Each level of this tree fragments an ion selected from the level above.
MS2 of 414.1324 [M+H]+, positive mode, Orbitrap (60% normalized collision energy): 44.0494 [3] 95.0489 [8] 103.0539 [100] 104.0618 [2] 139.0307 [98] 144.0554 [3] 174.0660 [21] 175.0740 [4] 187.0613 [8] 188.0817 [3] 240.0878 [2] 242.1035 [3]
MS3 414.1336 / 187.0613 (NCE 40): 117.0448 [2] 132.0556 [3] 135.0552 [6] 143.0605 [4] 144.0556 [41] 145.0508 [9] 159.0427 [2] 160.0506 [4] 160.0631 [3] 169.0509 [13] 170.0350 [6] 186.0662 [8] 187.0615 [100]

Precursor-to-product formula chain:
C20H21ClN5O3+, minus C11H14ClNO2 gives C9H7N4O+
Formula: C20H20ClN5O3
Smiles: CC(c1ccccc1Cl)N1CCN(c2cc3nc[nH]c(=O)c3cc2[N+](=O)[O-])CC1
